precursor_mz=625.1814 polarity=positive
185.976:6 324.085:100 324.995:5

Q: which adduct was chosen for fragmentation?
[2M+Na]+
Q: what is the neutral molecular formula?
C14H17F2NO2S
Which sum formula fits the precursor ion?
C28H34F4N2NaO4S2+
Which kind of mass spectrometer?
Bruker timsTOF Pro 2
Collision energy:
20/40/60 eV combined
Collision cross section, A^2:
222.4
